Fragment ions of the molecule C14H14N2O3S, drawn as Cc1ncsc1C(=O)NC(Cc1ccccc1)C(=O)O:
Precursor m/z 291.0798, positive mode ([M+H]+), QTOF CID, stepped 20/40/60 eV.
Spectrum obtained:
# +++, over 30%
100.022 [C4H6NS+] / 245.075 [C13H13N2OS+] / 291.081 [C14H15N2O3S+]
# ++, 5 to 30%
70.996 / 73.012 / 98.006 [C4H4NS+] / 99.014 [C4H5NS+] / 120.081 [C8H10N+] / 126.001 [C5H4NOS+]
# +, up to 5%
72.003 / 103.055 [C8H7+] / 128.050 [C9H6N+]
